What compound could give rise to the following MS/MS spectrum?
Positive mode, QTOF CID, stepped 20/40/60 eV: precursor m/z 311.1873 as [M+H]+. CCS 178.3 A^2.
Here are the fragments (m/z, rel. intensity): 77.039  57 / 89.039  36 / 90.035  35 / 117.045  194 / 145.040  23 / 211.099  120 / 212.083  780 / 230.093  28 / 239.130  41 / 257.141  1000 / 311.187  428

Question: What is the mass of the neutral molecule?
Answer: 310.1794
Question: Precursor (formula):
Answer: C18H23N4O+
Question: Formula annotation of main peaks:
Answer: 257.141 C14H17N4O+, 212.083 C12H10N3O+, 211.099 C12H11N4+
Question: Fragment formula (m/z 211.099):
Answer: C12H11N4+
Question: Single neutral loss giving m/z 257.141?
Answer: C4H6
Question: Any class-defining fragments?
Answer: 77.039 = phenyl
Question: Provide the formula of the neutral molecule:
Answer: C18H22N4O
Question: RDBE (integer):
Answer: 10
Question: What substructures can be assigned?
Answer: amide, benzene ring
Question: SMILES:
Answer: CCN(CC1CC1)C(=O)c1nc(C2CC2)n(-c2ccccc2)n1
Question: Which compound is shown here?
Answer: 5-cyclopropyl-N-(cyclopropylmethyl)-N-ethyl-1-phenyl-1H-1,2,4-triazole-3-carboxamide
